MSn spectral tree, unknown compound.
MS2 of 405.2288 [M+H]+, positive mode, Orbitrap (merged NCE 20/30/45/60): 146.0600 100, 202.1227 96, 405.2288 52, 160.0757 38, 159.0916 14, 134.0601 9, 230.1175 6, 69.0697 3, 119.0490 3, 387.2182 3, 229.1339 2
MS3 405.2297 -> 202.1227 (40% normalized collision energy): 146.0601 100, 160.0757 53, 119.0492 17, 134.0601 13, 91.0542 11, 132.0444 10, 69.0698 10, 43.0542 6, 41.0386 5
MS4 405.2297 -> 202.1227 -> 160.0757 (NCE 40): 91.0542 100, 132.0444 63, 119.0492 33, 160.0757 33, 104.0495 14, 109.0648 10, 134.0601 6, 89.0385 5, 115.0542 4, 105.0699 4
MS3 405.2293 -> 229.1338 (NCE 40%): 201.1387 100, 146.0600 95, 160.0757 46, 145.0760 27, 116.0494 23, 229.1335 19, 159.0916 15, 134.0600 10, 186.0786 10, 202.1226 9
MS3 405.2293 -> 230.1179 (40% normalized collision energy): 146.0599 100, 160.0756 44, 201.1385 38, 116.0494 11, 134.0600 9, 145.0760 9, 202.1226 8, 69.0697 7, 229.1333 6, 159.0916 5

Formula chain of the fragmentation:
C24H29N4O2+ -(C11H13N3O)-> C13H16NO+ -(C3H6)-> C10H10NO+
C24H29N4O2+ -(C10H12N2O)-> C14H17N2O+
C24H29N4O2+ -(C10H13N3)-> C14H16NO2+
Question: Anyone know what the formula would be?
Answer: C24H28N4O2
Question: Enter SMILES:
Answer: CC(C)CC(C(=O)NCCCc1nc2ccccc2[nH]1)N1Cc2ccccc2C1=O
Question: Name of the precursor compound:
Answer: N-[3-(1H-benzimidazol-2-yl)propyl]-4-methyl-2-(1-oxo-1,3-dihydro-2H-isoindol-2-yl)pentanamide
